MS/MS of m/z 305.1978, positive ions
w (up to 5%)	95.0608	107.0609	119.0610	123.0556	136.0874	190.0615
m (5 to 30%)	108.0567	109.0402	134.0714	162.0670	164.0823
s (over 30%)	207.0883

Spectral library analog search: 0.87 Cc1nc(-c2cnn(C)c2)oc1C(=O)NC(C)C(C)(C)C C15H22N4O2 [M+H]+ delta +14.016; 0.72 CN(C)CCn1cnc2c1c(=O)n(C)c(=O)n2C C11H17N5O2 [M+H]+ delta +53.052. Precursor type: [M+H]+. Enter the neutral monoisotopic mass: 304.1899. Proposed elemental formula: C16H24N4O2. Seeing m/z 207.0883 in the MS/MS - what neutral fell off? C7H14. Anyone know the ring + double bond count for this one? 7. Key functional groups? amide; pyrazole. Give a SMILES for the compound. Cc1nc(-c2cnn(C)c2)oc1C(=O)NC(C)(C)C(C)(C)C. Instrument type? Bruker timsTOF Pro 2. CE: 40 eV. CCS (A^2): 182.0.
